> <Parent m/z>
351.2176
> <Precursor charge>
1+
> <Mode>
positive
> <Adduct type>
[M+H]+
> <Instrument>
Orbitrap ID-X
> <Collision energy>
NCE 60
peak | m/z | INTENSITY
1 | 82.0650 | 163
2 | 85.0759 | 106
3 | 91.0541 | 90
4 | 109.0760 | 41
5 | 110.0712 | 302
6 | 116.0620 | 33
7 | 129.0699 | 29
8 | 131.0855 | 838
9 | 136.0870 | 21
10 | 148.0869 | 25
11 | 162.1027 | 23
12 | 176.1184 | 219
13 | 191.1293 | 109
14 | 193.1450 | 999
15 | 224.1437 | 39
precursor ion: C21H27N4O+
formula: C21H26N4O
groups: amide, benzene ring, piperidine
smiles: O=C(Cc1ccc2c(c1)CCC2)N1CCC(c2nnc3n2CCC3)CC1
